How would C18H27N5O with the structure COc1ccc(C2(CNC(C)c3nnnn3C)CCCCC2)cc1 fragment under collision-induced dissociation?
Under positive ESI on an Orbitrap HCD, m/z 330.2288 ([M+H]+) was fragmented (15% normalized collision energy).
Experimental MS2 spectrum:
strong (>30%): 246.1854 [C16H24NO+]
medium (5-30%): 44.0495 [C2H6N+] 121.0649 [C8H9O+] 203.1432 [C14H19O+]
weak (<5%): 128.0930 [C4H10N5+]
